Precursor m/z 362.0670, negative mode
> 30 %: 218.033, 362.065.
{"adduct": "[M-H]-", "candidate_formulas": "C16H9F4N5O (-0.1 ppm), C8H20Cl2N7O3P (+0.1 ppm), C13H19ClFN5S2 (-3.2 ppm); 59 CHNOPSFCl formulas within 5 ppm", "formula": "C16H9F4N5O", "precursor_ion": "C16H8F4N5O-", "groups": "amide, nitrile, benzene ring, pyrazole, pyrimidine", "smiles": "N#Cc1ccc(NC(=O)c2cc3nc(C(F)F)cc(C(F)F)n3n2)cc1", "instrument": "Orbitrap ID-X", "collision_energy": "NCE 20"}
